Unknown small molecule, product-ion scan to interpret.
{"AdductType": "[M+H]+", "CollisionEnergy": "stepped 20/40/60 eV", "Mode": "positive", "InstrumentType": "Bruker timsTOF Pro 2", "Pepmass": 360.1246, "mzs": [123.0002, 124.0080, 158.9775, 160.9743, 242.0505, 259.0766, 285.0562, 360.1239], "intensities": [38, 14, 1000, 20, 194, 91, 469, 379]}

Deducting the [M+H]+ adduct from the precursor gives 360.1246 - 1.0073 = 359.1173 Da.
Mass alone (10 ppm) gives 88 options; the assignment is C16H23Cl2N3O2, error +1.6 ppm, RDBE 6.
Peak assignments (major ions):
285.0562 C13H15Cl2N2O+, loss of C3H9NO
259.0766 C12H17Cl2N2+, loss of C4H7NO2
242.0505 C12H14Cl2N+, loss of C4H10N2O2
158.9775 C7H5Cl2+, loss of C9H19N3O2
123.0002 C7H4Cl+, loss of C9H20ClN3O2
Possible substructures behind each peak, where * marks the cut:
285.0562 *C(=O)NC1CCN(Cc2ccc(Cl)c(Cl)c2)CC1
259.0766 *NC1CCN(Cc2ccc(Cl)c(Cl)c2)CC1
242.0505 *C1CCN(Cc2ccc(Cl)c(Cl)c2)CC1
158.9775 *Cc1ccc(Cl)c(Cl)c1
Final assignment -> 1-{1-[(3,4-dichlorophenyl)methyl]piperidin-4-yl}-3-(3-hydroxypropyl)urea, C16H23Cl2N3O2, O=C(NCCCO)NC1CCN(Cc2ccc(Cl)c(Cl)c2)CC1
